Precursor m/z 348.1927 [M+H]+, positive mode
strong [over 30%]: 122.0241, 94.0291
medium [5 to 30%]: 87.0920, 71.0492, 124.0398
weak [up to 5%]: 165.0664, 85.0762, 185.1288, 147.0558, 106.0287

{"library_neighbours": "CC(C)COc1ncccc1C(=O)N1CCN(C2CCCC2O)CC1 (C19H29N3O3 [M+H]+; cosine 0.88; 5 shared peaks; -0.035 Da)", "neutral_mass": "347.1845", "candidate_formulas": "C18H25N3O4 (+2.6 ppm), C16H27F2N3OS (+3.3 ppm), C14H27FN5O2P (-9.3 ppm); 35 CHNOPSFCl formulas within 10 ppm", "formula": "C18H25N3O4", "fragments": "124.0398 C6H6NO2+; 122.0241 C6H4NO2+; 94.0291 C5H4NO+; 87.0920 C4H11N2+; 71.0492 C4H7O+", "smiles": "CC(C)Oc1ccc(C(=O)N2CCN(C(=O)C3CCCO3)CC2)cn1", "instrument": "Bruker timsTOF Pro 2", "collision_energy": "60 eV", "ccs": "186.4"}
